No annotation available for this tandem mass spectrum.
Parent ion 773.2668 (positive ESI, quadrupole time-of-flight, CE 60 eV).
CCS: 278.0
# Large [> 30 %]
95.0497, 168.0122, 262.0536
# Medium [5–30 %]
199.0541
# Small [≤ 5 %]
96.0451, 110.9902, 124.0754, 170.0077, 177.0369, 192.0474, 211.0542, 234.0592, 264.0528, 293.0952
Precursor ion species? [2M+H]+. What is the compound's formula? C20H22N2O4S. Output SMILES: Cc1ccc(CN(C)C(=O)c2ccc(C(=O)N(C)Cc3ccc(C)o3)s2)o1. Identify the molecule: N2,N5-dimethyl-N2,N5-bis[(5-methylfuran-2-yl)methyl]thiophene-2,5-dicarboxamide.
